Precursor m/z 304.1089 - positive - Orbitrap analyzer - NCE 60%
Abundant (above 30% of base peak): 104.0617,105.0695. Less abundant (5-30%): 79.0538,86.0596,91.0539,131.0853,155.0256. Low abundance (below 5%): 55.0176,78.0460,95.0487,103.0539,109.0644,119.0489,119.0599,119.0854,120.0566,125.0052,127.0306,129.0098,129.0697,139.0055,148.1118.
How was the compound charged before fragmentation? [M+H]+. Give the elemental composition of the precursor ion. C17H19ClNO2+. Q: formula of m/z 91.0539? C7H7+. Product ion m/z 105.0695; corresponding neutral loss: C9H10ClNO2. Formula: C17H18ClNO2. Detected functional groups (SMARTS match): amide, benzene ring, aryl chloride. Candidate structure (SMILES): CC(Oc1ccccc1Cl)C(=O)NCCc1ccccc1.
